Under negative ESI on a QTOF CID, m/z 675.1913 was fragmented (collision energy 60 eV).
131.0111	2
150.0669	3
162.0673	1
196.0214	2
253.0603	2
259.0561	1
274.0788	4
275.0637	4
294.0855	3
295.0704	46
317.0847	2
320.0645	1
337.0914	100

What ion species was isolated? [2M-H]-. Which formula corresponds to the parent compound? C15H13F3N4O2. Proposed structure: Nc1nc(O)cc(C2CCN(C(=O)c3cc(F)c(F)cc3F)C2)n1.
